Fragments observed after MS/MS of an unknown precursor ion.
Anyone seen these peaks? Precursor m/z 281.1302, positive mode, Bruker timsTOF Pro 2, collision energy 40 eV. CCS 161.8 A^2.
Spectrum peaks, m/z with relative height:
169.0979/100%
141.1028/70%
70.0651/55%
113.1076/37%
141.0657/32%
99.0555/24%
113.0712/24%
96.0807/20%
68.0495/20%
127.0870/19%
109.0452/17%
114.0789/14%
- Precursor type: [M+H]+
- Monoisotopic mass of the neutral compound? 280.1223
- Elemental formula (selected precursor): C14H18FN2O3+
- Which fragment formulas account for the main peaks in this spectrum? 141.1028 C7H13N2O+; 113.1076 C6H13N2+; 70.0651 C4H8N+
- Formula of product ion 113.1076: C6H13N2+
- How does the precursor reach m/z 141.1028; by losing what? C7H5FO2
- Substructure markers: 109.0452 = fluorobenzyl
- Deduce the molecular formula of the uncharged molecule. C14H17FN2O3
- Determine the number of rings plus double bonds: 7
- Functional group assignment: lactam, benzene ring, piperazine, aryl fluoride
- Annotation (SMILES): CCN1CCN(CCOc2ccc(F)cc2)C(=O)C1=O
